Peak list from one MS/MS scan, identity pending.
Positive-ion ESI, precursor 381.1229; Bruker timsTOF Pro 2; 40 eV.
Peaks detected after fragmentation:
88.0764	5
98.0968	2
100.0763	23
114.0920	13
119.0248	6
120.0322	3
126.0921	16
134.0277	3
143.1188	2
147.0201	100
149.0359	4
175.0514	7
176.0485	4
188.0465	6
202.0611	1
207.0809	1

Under [M+H]+, neutral M equals 381.1229 - 1.0073 = 380.1156 Da.
Of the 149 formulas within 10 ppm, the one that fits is C16H20N4O5S (+0.5 ppm, RDBE 9).
With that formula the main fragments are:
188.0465 C9H6N3O2+, loss of C7H15NO3S
175.0514 C9H7N2O2+, loss of C7H14N2O3S
149.0359 C7H5N2O2+, loss of C9H16N2O3S
147.0201 C7H3N2O2+, loss of C9H18N2O3S
134.0277 C4H8NO2S+, loss of C12H13N3O3
119.0248 C6H3N2O+, loss of C10H18N2O4S
88.0764 C4H10NO+, loss of C12H11N3O4S
Name: 4-[(1-{3-ethyl-[1,2]oxazolo[5,4-b]pyridine-5-carbonyl}azetidin-3-yl)sulfonyl]morpholine; Formula: C16H20N4O5S; SMILES: CCc1noc2ncc(C(=O)N3CC(S(=O)(=O)N4CCOCC4)C3)cc12
